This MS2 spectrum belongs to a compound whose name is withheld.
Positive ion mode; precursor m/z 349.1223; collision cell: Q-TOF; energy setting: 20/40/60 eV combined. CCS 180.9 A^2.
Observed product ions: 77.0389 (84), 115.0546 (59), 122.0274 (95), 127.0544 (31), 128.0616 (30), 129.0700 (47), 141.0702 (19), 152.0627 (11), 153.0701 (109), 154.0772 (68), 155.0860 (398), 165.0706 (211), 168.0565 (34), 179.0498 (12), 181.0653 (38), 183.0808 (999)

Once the [M+H]+ adduct is accounted for, M = 349.1223 - 1.0073 = 348.1150 Da.
91 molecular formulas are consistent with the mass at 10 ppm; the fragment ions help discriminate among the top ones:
C16H18FN4O2P -0.3 ppm, 100%
C17H18ClFN4O -0.8 ppm, 100%
C15H14F2N6O2 +1.1 ppm, 100%
C17H20N2O4S +1.9 ppm, 100%
C12H15F3N6O3 -2.2 ppm, 98%
Fragments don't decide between C17H20N2O4S and C15H14F2N6O2 here. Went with C17H20N2O4S (+1.9 ppm, RDBE 9).
Peak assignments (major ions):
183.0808 C13H11O+, loss of C4H10N2O3S
181.0653 C13H9O+, loss of C4H12N2O3S
165.0706 C13H9+, loss of C4H12N2O4S
155.0860 C12H11+, loss of C5H10N2O4S
153.0701 C12H9+, loss of C5H12N2O4S
122.0274 C3H8NO2S+, loss of C14H13NO2
77.0389 C6H5+, loss of C11H16N2O4S; phenyl
Candidate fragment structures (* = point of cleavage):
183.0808 *Cc1ccccc1Oc1ccccc1
181.0653 *Cc1ccccc1Oc1ccccc1
122.0274 *CN(C)S(C)(=O)=O
77.0389 *c1ccccc1
Conclusion: 2-(N-methylmethanesulfonamido)-N-[(2-phenoxyphenyl)methyl]acetamide, C17H20N2O4S, CN(CC(=O)NCc1ccccc1Oc1ccccc1)S(C)(=O)=O.
